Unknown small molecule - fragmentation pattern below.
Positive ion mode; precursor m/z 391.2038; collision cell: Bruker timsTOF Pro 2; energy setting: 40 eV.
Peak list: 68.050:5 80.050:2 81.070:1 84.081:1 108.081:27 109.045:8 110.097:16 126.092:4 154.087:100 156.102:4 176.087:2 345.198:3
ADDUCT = [M+H]+
NEUTRAL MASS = 390.1955
PRECURSOR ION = C21H28FN2O4+
FRAGMENTS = 345.198 C20H26FN2O2+, 156.102 C8H14NO2+, 154.087 C8H12NO2+, 126.092 C7H12NO+, 110.097 C7H12N+, 109.045 C7H6F+, 108.081 C7H10N+, 68.050 C4H6N+
NEUTRAL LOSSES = CH2O2 (formic acid (or H2O + CO)) to 345.198
DIAGNOSTIC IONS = 109.045 = fluorobenzyl
FORMULA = C21H27FN2O4
RDBE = 9
GROUPS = carboxylic acid; amide; tertiary amine; benzene ring; piperidine; pyrrolidine; aryl fluoride
SMILES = C1CC(C(=O)N2CCC(OCc3ccc(F)cc3)CC2)N(C2CC2)C1C(=O)O
NAME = 1-cyclopropyl-5-{4-[(4-fluorophenyl)methoxy]piperidine-1-carbonyl}pyrrolidine-2-carboxylic acid
